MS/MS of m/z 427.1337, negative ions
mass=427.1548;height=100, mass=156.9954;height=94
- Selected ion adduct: [M+Cl]-
- Which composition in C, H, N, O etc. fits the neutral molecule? C25H20N4O
- MS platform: Orbitrap ID-X
- CE: NCE 30
